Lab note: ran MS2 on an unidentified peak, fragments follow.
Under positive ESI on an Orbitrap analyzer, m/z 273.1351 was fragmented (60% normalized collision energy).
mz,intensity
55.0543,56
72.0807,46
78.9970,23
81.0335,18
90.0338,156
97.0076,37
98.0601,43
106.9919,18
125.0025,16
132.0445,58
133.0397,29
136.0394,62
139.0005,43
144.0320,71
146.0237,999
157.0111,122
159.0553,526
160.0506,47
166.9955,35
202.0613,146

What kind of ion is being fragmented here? [M+H]+
Anyone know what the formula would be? C14H16N4O2
Output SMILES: Cc1nnc(-c2ccc(NC(=O)N3CCCC3)cc2)o1
